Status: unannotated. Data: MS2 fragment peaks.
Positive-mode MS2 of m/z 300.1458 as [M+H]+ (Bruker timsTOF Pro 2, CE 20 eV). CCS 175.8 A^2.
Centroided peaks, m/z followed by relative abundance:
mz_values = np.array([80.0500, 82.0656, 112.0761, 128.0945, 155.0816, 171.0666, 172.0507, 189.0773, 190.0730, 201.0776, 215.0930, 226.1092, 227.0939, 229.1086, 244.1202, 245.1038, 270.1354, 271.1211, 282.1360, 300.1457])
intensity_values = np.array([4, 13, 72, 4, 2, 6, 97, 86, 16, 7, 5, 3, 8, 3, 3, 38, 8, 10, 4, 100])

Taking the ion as [M+H]+, the neutral mass is 300.1458 - 1.0073 = 299.1385 Da.
Candidates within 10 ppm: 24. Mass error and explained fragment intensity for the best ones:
C7H19ClFN9O 0.0 ppm, 97%
C15H17N5O2 +1.0 ppm, 100%
C10H18ClN9 +3.9 ppm, 73%
Since C15H17N5O2 explains more fragment intensity than any rival, it was chosen (+1.0 ppm, RDBE 10).
Key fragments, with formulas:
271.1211 C14H15N4O2+, loss of CH3N
270.1354 C14H16N5O+, loss of formaldehyde (CH2O)
227.0939 C12H11N4O+, loss of C3H7NO
201.0776 C10H9N4O+, loss of C5H9NO
190.0730 C8H8N5O+, loss of C7H10O
189.0773 C9H9N4O+, loss of C6H9NO
172.0507 C9H6N3O+, loss of C6H12N2O
112.0761 C6H10NO+, loss of C9H8N4O
82.0656 C5H8N+, loss of C10H10N4O2
The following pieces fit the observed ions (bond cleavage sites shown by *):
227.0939 *C1CN(C(=O)c2ncn(-c3ccccc3)n2)C1
189.0773 *N(*)C(=O)c1ncn(-c2ccccc2)n1
172.0507 *C(=O)c1ncn(-c2ccccc2)n1
112.0761 *CC(C*)NC1COC1
The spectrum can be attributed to N-(oxetan-3-yl)-1-(1-phenyl-1H-1,2,4-triazole-3-carbonyl)azetidin-3-amine, C15H17N5O2, O=C(c1ncn(-c2ccccc2)n1)N1CC(NC2COC2)C1.
